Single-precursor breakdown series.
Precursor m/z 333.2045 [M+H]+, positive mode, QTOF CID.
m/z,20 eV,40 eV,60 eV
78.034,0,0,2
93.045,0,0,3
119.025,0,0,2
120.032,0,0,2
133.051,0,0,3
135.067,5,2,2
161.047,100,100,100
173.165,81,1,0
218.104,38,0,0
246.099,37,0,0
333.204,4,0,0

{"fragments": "246.099 C11H12N5O2+, 218.104 C10H12N5O+, 173.165 C9H21N2O+, 161.047 C7H5N4O+", "formula": "C16H24N6O2", "smiles": "CC(C)(C)CNC(=O)C(C)(C)NC(=O)Nc1nc2ccccn2n1"}
